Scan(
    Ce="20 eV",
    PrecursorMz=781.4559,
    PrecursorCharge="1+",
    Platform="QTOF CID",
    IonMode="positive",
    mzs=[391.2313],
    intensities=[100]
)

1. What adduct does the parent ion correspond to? [2M+H]+
2. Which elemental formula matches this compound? C21H28F2N4O
